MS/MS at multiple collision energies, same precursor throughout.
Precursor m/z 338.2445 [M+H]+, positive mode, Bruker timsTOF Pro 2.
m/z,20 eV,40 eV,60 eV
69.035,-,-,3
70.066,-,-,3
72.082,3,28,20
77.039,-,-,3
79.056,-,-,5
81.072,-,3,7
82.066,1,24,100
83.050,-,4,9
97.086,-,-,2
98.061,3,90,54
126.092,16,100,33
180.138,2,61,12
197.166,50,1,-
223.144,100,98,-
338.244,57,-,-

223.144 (C12H19N2O2+) dominates at low energy and 82.066 (C5H8N+) at high energy.
1. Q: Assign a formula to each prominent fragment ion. 223.144 C12H19N2O2+; 197.166 C11H21N2O+; 180.138 C11H18NO+; 126.092 C7H12NO+; 98.061 C5H8NO+; 82.066 C5H8N+; 72.082 C4H10N+
2. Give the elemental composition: C18H31N3O3
3. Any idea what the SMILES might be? C1CC(O)CCC1NC(=O)N1CCC(CC(=O)N2CCCC2)CC1
